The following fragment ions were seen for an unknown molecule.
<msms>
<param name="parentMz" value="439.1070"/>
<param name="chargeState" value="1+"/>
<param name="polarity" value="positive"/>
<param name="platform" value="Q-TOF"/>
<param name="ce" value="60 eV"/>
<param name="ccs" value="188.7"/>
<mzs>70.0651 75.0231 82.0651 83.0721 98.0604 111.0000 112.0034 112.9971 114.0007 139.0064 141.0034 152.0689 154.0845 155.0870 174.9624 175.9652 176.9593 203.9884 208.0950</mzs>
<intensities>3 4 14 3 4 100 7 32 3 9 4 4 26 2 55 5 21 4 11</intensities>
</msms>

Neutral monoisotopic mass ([M+H]+): 439.1070 - 1.0073 = 438.0997 Da
Accurate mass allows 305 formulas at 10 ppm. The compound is C18H22ClF3N2O3S (+1.3 ppm, 7 rings plus double bonds).
Diagnostic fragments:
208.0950 C9H13F3NO+, loss of C9H10ClNO2S
203.9884 C7H7ClNO2S+, loss of C11H16F3NO
154.0845 C6H11F3N+, loss of C12H12ClNO3S
152.0689 C6H9F3N+, loss of C12H14ClNO3S
98.0604 C5H8NO+, loss of C13H15ClF3NO2S
82.0651 C5H8N+, loss of C13H15ClF3NO3S
75.0231 C6H3+, loss of C12H20ClF3N2O3S
Correct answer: O=C(C1CCN(S(=O)(=O)c2ccc(Cl)cc2)CC1)N1CCCC(C(F)(F)F)C1 with formula C18H22ClF3N2O3S
